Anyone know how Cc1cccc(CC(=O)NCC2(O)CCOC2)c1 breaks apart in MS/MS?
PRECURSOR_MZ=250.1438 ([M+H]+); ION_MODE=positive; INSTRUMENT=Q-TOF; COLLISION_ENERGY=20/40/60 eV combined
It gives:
77.040 | 17 [C6H5+]
79.055 | 13 [C6H7+]
82.066 | 8 [C5H8N+]
83.050 | 73 [C5H7O+]
100.076 | 13 [C5H10NO+]
103.055 | 11 [C8H7+]
105.070 | 100 [C8H9+]
118.087 | 7 [C5H12NO2+]
134.097 | 4 [C9H12N+]
232.134 | 11 [C14H18NO2+]
250.144 | 13 [C14H20NO3+]
Collision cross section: 158.0
